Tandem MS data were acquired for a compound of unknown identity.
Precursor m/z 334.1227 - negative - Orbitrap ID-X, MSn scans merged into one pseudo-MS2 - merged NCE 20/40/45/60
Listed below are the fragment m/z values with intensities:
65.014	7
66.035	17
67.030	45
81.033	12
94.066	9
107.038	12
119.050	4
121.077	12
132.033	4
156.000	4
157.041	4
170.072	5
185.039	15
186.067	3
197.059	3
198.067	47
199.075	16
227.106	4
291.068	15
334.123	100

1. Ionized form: [M-H]-
2. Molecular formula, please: C16H21N3O3S
3. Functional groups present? aniline nitrogen; sulfonamide; benzene ring; pyrazole
4. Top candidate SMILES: CC(C)Oc1ccccc1NS(=O)(=O)c1ccnn1C1CCC1
